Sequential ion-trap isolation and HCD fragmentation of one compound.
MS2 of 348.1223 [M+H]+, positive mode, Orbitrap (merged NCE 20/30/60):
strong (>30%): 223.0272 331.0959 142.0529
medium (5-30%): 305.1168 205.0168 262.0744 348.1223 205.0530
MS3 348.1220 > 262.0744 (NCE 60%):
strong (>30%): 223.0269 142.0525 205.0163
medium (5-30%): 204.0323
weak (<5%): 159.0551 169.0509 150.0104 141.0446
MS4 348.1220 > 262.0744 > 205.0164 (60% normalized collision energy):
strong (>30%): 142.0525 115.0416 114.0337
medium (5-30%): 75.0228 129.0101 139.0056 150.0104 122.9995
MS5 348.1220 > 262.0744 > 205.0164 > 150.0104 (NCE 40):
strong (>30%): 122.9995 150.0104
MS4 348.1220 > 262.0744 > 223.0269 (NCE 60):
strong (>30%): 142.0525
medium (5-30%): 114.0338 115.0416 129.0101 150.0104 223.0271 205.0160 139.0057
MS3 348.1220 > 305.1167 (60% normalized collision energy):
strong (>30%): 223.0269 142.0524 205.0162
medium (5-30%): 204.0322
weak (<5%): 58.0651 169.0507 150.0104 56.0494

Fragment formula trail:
C16H19ClN5O2+ -(C3H6N2O)-> C13H13ClN3O+ -(C3H7N)-> C10H6ClN2O+ -(C2HNO)-> C8H5ClN+
C16H19ClN5O2+ -(CHNO)-> C15H18ClN4O+
1. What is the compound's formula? C16H18ClN5O2
2. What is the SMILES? Clc1ccc(-n2ccc(C(=O)N3CCCN(C(N)=O)CC3)n2)cc1
